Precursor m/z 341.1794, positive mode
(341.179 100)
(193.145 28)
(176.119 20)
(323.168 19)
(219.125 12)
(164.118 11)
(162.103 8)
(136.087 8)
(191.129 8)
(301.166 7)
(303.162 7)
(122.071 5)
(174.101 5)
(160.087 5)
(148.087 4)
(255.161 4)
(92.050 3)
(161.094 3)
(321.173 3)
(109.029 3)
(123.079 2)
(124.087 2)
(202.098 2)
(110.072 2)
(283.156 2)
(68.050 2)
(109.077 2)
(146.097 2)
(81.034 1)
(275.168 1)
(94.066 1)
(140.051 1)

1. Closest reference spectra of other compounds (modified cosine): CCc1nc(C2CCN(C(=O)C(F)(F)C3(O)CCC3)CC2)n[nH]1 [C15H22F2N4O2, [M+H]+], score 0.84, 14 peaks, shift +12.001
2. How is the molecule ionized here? [M+H]+
3. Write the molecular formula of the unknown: C16H22F2N4O2
4. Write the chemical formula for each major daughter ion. 323.168 C16H21F2N4O+; 193.145 C10H17N4+; 176.119 C10H14N3+
5. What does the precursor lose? H2O (water) to 323.168
6. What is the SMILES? O=C(N1CCCC(c2n[nH]c(C3CC3)n2)C1)C(F)(F)C1(O)CCC1
7. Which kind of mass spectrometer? Bruker timsTOF Pro 2
8. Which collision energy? 20/40/60 eV combined
9. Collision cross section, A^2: 174.5
